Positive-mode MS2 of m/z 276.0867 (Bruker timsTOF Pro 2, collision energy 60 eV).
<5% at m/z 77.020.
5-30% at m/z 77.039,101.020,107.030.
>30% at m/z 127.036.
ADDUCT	[M+H]+
FORMULA	C12H15F2NO2S
SMILES	O=S1(=O)CCCC1CNCc1c(F)cccc1F
NAME	2-({[(2,6-difluorophenyl)methyl]amino}methyl)-1lambda6-thiolane-1,1-dione
